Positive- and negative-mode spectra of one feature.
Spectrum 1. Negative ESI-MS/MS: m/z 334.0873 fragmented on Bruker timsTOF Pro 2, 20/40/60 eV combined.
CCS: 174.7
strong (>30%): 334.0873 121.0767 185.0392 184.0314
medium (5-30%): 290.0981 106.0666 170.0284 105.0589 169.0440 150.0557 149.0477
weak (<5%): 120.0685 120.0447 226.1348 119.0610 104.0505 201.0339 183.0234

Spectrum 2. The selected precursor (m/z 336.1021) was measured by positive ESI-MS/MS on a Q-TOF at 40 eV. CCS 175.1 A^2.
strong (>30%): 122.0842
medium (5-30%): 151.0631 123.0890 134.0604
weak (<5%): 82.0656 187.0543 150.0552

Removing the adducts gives 335.0946 from 334.0873 as [M-H]-, 335.0948 from 336.1021 as [M+H]+.
1. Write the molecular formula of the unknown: C15H17N3O4S
2. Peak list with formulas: from the [M-H]- precursor, 290.0981 C14H16N3O2S-, 185.0392 C7H9N2O2S-, 184.0314 C7H8N2O2S-, 121.0767 C7H9N2-, 106.0666 C7H8N-
3. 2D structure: c1(N(C)S(=O)(=O)c2cnc3n2CCCC3)ccc(C(=O)O)cc1
